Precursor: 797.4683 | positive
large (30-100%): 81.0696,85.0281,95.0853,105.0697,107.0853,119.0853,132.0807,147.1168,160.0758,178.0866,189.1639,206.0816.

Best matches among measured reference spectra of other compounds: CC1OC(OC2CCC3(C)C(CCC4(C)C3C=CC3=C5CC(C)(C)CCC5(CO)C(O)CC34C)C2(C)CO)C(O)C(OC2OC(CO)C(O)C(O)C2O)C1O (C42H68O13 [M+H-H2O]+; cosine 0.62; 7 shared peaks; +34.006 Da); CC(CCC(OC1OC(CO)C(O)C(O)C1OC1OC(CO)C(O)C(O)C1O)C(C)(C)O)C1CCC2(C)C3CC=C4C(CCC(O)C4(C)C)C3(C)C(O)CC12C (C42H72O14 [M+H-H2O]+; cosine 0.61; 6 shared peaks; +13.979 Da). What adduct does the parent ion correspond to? [M+H]+. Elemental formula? C42H68O14. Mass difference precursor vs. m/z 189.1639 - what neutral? C28H48O14. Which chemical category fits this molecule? Prenol lipids / Terpene glycosides. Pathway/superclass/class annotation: Terpenoids; Triterpenoids. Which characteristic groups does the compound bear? carboxylic acid, alcohol, glycoside. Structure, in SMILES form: CC1(C)CCC2(C(=O)O)CCC3(C)C(=CCC4C5(C)CCC(OC6OC(CO)C(O)C(O)C6OC6OC(CO)C(O)C(O)C6O)C(C)(CO)C5CCC43C)C2C1. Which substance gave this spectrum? (3beta,5xi,9xi)-3-{[2-O-(beta-D-Glucopyranosyl)-beta-D-glucopyranosyl]oxy}-23-hydroxyolean-12-en-28-oic acid. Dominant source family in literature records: Araliaceae. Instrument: Orbitrap ID-X. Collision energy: 60% (normalized).
